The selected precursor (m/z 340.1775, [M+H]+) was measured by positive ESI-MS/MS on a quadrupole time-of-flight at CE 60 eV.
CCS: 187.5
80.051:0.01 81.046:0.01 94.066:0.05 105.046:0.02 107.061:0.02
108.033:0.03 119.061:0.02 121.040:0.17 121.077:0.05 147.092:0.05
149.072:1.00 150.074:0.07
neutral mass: 339.1695
formula: C18H21N5O2
name: N-[2-oxo-1-(pyridin-3-yl)piperidin-3-yl]-4H,5H,6H,7H-pyrazolo[1,5-a]pyridine-3-carboxamide
smiles: O=C(NC1CCCN(c2cccnc2)C1=O)c1cnn2c1CCCC2
